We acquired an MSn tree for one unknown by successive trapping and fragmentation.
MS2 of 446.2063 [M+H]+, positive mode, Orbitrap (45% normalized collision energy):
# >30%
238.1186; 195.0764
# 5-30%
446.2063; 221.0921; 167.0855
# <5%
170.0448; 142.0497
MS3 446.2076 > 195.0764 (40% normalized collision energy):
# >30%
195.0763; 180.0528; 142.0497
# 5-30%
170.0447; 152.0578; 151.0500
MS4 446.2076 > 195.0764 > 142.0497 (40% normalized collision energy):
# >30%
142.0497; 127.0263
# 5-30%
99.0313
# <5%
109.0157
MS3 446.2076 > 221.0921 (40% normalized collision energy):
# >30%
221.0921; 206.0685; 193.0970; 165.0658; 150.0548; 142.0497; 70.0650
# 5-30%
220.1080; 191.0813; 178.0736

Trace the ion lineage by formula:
C26H28N3O4+ -(C17H17NO)-> C9H11N2O3+ -(C3H3N)-> C6H8NO3+
C26H28N3O4+ -(C15H15NO)-> C11H13N2O3+
FORMULA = C26H27N3O4
SMILES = COc1cn2c(cc1=O)C(=O)N(CCNC(=O)CC(c1ccccc1)c1ccccc1)CC2
